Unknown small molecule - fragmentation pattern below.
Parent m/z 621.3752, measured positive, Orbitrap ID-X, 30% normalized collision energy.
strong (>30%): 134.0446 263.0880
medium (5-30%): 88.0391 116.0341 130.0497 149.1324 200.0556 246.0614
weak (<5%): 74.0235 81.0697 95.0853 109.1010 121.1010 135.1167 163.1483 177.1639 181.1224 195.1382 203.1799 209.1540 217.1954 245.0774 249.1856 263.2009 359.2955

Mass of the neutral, [M+H]+ basis: 621.3752 - 1.0073 = 620.3679 Da
The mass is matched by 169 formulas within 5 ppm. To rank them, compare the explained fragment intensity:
C26H52N8O7S -0.1 ppm, 100%
C34H56N2O4S2 -0.4 ppm, 100%
C33H52N2O9 +1.0 ppm, 100%
C34H48N6O5 -1.1 ppm, 100%
The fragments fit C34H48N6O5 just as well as C33H52N2O9, but the true formula is C33H52N2O9 (+1.0 ppm, RDBE 9).
Can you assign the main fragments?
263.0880 C9H15N2O7+, loss of C24H38O2
246.0614 C9H12NO7+, loss of C24H41NO2
200.0556 C8H10NO5+, loss of C25H43NO4
134.0446 C4H8NO4+, loss of C29H45NO5
130.0497 C5H8NO3+, loss of C28H45NO6
116.0341 C4H6NO3+, loss of C29H47NO6
88.0391 C3H6NO2+, loss of C30H47NO7
Solution: GSTO-IN-2 (C33H52N2O9), SMILES CC(CCC(=O)O)C1CCC2C3CCC4CC(OC(=O)C(CC(=O)O)NC(=O)CCC(N)C(=O)O)CCC4(C)C3CCC12C.
